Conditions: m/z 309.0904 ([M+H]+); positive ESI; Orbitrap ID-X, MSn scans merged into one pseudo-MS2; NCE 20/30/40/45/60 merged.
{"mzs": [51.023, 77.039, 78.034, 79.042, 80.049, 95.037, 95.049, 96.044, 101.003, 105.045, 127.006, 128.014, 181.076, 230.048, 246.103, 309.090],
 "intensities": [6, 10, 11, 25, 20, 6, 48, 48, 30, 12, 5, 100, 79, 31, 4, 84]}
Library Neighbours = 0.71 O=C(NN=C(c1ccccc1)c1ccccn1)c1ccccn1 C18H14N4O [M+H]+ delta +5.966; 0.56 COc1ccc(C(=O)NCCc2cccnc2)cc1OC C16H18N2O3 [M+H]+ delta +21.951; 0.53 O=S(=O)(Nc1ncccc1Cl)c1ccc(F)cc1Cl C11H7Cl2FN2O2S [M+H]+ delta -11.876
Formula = C17H13ClN4
Diagnostic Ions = 77.039 = phenyl
Rdbe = 13
Name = JIB 04
Smiles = Clc1ccc(NN=C(c2ccccc2)c2ccccn2)nc1
